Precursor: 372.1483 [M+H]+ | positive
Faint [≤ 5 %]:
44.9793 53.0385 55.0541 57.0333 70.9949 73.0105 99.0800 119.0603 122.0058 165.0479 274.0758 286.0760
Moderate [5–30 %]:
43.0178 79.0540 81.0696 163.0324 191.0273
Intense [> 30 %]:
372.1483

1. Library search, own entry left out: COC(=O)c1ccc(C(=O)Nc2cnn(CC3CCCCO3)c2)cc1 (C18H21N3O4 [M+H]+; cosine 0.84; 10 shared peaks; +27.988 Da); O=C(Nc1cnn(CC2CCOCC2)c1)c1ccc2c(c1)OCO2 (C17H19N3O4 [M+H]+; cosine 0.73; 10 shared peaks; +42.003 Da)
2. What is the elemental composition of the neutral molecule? C18H21N5O2S
3. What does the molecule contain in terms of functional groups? amide; pyrazole; thiazole
4. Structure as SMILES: Cc1nc(-n2cccc2)sc1C(=O)Nc1cnn(CC2CCCCO2)c1
5. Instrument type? Orbitrap ID-X, MSn scans merged into one pseudo-MS2
6. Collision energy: NCE 15/20/40/45/60 merged
